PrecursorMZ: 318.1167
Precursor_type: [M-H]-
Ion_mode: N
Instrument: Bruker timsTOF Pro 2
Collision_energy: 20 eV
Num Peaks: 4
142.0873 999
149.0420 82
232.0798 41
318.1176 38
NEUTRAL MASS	319.1242
CANDIDATE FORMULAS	C17H21NO3S (-0.7 ppm), C10H24ClFN3O3P (+3.7 ppm), C8H20F2N5O4P (+5.9 ppm), C13H21NO8 (-8.6 ppm), C12H19ClFN5O2 (+8.9 ppm); 40 CHNOPSFCl formulas within 10 ppm
FORMULA	C17H21NO3S
GROUPS	carboxylic acid, amide, thioether, benzene ring
SMILES	CC(CN(C(=O)C1SCCc2ccccc21)C1CC1)C(=O)O
NAME	3-[N-cyclopropyl-1-(3,4-dihydro-1H-2-benzothiopyran-1-yl)formamido]-2-methylpropanoic acid
